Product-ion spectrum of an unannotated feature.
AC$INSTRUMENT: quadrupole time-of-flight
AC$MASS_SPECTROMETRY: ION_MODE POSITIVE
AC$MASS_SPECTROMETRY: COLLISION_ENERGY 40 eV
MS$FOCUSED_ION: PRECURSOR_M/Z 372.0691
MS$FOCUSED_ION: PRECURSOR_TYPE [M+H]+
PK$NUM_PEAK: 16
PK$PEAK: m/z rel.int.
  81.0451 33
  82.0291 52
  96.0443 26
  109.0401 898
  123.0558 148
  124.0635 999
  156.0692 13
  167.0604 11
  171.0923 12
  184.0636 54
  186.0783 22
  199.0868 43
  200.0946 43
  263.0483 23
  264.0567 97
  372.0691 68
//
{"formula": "C14H17N3O5S2", "smiles": "COc1ccc(NS(=O)(=O)c2cccc(S(=O)(=O)N(C)C)c2)cn1"}
